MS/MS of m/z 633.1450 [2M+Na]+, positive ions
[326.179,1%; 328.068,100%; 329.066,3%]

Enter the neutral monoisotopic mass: 305.0776
From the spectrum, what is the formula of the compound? C15H10F3N3O
Formula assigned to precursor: C30H20F6N6NaO2+
MS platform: Bruker timsTOF Pro 2
Which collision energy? 20 eV
Collision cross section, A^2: 234.9
